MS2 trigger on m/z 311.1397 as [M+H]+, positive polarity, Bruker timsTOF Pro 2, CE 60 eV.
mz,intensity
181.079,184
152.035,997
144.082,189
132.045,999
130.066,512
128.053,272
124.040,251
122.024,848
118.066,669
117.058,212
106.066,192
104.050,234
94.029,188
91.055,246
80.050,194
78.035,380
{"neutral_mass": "310.1317", "diagnostic_ions": "91.055 = benzyl/tropylium", "formula": "C18H18N2O3", "groups": "carboxylic acid, amide, benzene ring, pyridine", "smiles": "O=C(O)c1cncc(C(=O)N2CCCCCc3ccccc32)c1", "name": "5-(1,2,3,4,5,6-hexahydro-1-benzazocine-1-carbonyl)pyridine-3-carboxylic acid"}
